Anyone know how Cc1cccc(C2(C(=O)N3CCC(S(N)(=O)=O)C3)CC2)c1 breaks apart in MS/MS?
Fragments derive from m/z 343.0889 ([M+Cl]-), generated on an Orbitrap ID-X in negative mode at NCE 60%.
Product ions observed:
30-100%:
61.9704 [NOS-], 79.9811 [H2NO2S-]
5-30%:
63.9623 [O2S-], 118.9933
